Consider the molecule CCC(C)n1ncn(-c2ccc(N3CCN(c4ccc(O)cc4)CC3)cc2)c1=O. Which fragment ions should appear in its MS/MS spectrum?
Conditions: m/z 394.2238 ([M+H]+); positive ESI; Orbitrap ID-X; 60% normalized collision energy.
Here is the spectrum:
strong (>30%): 119.0728 [C8H9N+] 134.0599 [C8H8NO+] 136.0756 [C8H10NO+] 203.0927 [C10H11N4O+]
medium (5-30%): 91.0541 118.0650 [C8H8N+] 162.0913 [C10H12NO+] 338.1610 [C18H20N5O2+]
